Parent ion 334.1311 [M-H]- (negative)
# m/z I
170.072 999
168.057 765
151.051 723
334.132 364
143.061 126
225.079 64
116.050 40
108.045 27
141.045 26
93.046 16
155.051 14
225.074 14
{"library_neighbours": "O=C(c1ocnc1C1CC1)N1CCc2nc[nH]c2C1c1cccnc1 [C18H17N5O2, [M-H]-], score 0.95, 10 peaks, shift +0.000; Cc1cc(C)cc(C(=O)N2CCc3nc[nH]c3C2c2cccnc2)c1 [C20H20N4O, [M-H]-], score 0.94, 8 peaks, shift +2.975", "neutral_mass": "335.1382", "formula": "C18H17N5O2", "groups": "amide; pyridine; imidazole", "smiles": "O=C(c1cnc(C2CC2)o1)N1CCc2nc[nH]c2C1c1cccnc1", "name": "3-[5-(2-cyclopropyl-1,3-oxazole-5-carbonyl)-3H,4H,5H,6H,7H-imidazo[4,5-c]pyridin-4-yl]pyridine", "instrument": "Bruker timsTOF Pro 2", "collision_energy": "20/40/60 eV combined", "ccs": "181.9"}
